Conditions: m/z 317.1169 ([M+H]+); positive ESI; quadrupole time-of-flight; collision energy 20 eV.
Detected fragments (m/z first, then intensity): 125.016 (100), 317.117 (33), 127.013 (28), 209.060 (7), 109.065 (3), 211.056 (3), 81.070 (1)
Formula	C16H17ClN4O
Smiles	C1C(C(=O)Nc2ncn(Cc3ccc(Cl)cc3)n2)C1C1CC1
Name	N-{1-[(4-chlorophenyl)methyl]-1H-1,2,4-triazol-3-yl}-[1,1'-bi(cyclopropane)]-2-carboxamide
